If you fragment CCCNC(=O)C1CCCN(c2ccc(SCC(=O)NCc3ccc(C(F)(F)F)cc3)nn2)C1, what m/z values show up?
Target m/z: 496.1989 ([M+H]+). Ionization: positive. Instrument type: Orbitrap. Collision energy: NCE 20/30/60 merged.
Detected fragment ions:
<peaks>
(72.081 23)
(82.065 21)
(84.081 24)
(94.065 21)
(153.012 27)
(234.070 105)
(251.121 24)
(261.080 42)
(262.064 89)
(265.137 38)
(293.143 65)
(321.138 999)
(496.199 83)
</peaks>
